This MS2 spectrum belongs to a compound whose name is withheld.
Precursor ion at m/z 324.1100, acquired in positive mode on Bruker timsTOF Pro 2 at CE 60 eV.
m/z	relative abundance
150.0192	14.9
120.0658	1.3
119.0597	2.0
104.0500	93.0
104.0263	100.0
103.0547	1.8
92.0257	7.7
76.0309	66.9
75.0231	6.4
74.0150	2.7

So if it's [M+H]+, the molecule itself is 324.1100 - 1.0073 = 323.1027 Da.
10 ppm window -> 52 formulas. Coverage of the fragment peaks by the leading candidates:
C13H14FN5O4 -0.8 ppm, 100%
C16H13N5O3 +2.7 ppm, 100%
C14H10FN9 -4.9 ppm, 100%
C16H13N5O3 and C14H10FN9 tie on the fragments. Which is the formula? C16H13N5O3 (+2.7 ppm, RDBE 13).
Annotated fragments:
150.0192 C7H4NO3+, loss of C9H10N4
104.0500 C7H6N+, loss of C9H8N4O3
76.0309 C6H4+, loss of C10H10N5O3
75.0231 C6H3+, loss of C10H11N5O3
Parts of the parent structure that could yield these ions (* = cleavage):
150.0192 *C(=O)c1cccc([N+](=O)[O-])c1
76.0309 *c1ccccc1
75.0231 *c1ccccc1
The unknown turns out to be 3-nitro-N-[(3-phenyl-1H-1,2,4-triazol-5-yl)methyl]benzamide; its formula is C16H13N5O3 and its SMILES is c1ccc(-c2n[nH]c(CNC(=O)c3cccc([N+](=O)[O-])c3)n2)cc1.
